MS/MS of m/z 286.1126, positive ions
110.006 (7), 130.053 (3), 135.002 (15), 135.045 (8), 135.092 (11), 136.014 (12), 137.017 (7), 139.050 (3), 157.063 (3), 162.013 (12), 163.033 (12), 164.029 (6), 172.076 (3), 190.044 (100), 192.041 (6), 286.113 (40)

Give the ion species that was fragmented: [M+H]+. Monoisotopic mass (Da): 285.1048. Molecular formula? C14H15N5S. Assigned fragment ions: 190.044 C9H8N3S+, 163.033 C8H7N2S+, 162.013 C7H4N3S+, 135.092 C8H11N2+, 135.002 C6H3N2S+. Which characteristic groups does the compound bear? thiophene, pyrazole, pyrimidine. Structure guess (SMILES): Cc1cc(C)n(C2CN(c3ncnc4sccc34)C2)n1. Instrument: Bruker timsTOF Pro 2. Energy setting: stepped 20/40/60 eV. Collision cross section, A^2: 167.4.
